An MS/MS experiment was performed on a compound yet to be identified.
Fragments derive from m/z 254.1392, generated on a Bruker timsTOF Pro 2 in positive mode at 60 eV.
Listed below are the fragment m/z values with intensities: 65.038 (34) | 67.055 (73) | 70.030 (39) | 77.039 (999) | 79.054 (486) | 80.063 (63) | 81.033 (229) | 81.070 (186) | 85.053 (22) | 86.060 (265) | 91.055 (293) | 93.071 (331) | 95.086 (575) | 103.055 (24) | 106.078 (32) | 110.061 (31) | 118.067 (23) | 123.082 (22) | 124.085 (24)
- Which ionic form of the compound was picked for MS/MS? [M+H]+
- formula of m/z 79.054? C6H7+
- How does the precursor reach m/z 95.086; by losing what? C6H9NO4
- Suggest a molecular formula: C13H19NO4
- Identify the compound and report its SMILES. O=C(O)C1CN(C(=O)C2C3CCCCC32)CCO1
- Which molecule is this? 4-{bicyclo[4.1.0]heptane-7-carbonyl}morpholine-2-carboxylic acid
